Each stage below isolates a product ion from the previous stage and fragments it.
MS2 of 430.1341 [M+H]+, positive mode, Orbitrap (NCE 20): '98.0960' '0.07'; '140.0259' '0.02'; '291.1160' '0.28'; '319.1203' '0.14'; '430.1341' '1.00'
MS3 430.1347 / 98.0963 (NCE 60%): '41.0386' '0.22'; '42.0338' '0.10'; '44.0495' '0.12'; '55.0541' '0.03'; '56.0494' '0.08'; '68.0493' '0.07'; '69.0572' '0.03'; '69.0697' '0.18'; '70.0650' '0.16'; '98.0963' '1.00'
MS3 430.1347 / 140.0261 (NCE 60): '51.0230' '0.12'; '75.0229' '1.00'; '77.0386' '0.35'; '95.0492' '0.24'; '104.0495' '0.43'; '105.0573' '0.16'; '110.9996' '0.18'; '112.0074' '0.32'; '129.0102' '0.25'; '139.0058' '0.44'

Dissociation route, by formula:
C22H25ClN3O2S+, minus C16H13ClN2O2S gives C6H12N+
C22H25ClN3O2S+, minus C15H18N2O2S gives C7H7ClN+
Question: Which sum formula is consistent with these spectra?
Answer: C22H24ClN3O2S
Question: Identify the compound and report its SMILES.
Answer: O=C(C1CC(=O)N(c2ccc(Cl)cc2)C1)N1CCC(CSc2ccccn2)CC1
